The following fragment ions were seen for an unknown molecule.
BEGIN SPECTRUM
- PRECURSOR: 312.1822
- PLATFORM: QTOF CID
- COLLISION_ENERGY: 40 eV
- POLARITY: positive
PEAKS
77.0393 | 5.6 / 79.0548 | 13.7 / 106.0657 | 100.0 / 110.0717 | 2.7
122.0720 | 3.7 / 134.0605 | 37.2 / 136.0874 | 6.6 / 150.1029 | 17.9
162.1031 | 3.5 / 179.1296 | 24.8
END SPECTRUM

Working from [M+H]+: M = 312.1822 - 1.0073 = 311.1749 Da.
Elemental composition C17H21N5O (+1.0 ppm, RDBE 10), picked from 20 formulas within 10 ppm.
Product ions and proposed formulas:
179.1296 C9H15N4+, loss of C8H7NO
150.1029 C8H12N3+, loss of C9H10N2O
136.0874 C7H10N3+, loss of C10H12N2O
134.0605 C8H8NO+, loss of C9H14N4
122.0720 C6H8N3+, loss of C11H14N2O
106.0657 C7H8N+, loss of C10H14N4O
77.0393 C6H5+, loss of C11H17N5O
The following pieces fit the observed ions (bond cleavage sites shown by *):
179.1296 *N1CCCC(c2ccnc(N)n2)C1
134.0605 *C(=O)c1cc[nH]c1C1CC1
106.0657 *c1cc[nH]c1C1CC1
Solution: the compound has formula C17H21N5O and SMILES c1c[nH]c(C2CC2)c1C(=O)N1CCCC(c2ccnc(N)n2)C1.
